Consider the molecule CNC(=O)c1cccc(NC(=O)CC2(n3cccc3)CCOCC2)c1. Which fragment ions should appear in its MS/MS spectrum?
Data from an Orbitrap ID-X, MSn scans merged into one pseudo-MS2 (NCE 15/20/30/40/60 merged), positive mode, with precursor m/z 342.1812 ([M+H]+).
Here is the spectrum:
30-100%: 342.1809, 275.1393, 257.1284, 245.1285, 177.0658, 151.0865, 150.0912, 120.0806, 94.0650, 92.0493, 81.0697, 58.0286
